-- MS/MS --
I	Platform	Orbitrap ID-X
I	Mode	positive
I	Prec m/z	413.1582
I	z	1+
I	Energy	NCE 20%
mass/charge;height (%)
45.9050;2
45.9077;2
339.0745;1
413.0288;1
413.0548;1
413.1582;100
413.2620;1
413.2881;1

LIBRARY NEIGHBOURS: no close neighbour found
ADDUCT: [M+H]+
FORMULA: C22H19F3N4O
